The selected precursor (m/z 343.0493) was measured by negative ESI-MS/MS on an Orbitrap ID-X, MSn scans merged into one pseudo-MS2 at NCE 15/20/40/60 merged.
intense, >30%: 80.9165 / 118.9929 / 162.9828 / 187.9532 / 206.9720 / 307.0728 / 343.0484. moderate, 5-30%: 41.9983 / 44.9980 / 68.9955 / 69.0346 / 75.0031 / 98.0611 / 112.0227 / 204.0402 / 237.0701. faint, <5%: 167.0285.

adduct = [M+Cl]-
formula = C12H15F3N2O2S
fragments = 307.0728 C12H14F3N2O2S-; 237.0701 C11H13N2O2S-; 167.0285 C7H7N2OS-; 112.0227 C5H6NS-; 98.0611 C5H8NO-; 69.0346 C4H5O-; 68.9955 CF3-; 41.9983 CNO-
diagnostic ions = 41.9983 = cyanate
smiles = Cc1cscc1NC(=O)N1CCC(O)(C(F)(F)F)CC1
